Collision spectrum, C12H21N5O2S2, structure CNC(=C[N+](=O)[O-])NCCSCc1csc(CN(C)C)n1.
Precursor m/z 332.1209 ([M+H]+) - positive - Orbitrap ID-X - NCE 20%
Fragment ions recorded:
58.065 | 100% C3H8N+; 99.092 | 12% C5H11N2+; 100.099 | 17% C5H12N2+; 131.064 | 36% C5H11N2S+; 154.056 | 12% C7H10N2S+; 155.064 | 91% C7H11N2S+; 187.036 | 21% C7H11N2S2+; 215.068 | 30% C9H15N2S2+; 232.094 | 56% C9H18N3S2+; 243.086 | 38%; 258.074 | 22%; 271.106 | 13% C11H19N4S2+; 286.129 | 28% C12H22N4S2+; 332.122 | 54% C12H22N5O2S2+
